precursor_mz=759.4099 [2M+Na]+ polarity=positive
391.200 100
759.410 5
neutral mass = 368.2100
formula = C22H28N2O3
precursor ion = C44H56N4NaO6+
instrument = Bruker timsTOF Pro 2
collision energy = 20 eV
ccs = 262.4
